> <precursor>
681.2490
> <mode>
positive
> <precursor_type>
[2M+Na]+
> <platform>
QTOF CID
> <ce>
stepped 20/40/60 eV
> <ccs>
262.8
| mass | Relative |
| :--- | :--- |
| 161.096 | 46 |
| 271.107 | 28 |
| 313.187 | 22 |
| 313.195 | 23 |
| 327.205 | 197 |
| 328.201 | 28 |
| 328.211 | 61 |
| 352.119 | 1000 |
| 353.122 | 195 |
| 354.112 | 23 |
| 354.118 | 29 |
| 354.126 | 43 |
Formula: C15H23NO5S
Smiles: COC(=O)c1cccc(S(=O)(=O)NC(C)(C)C(C)(C)O)c1C
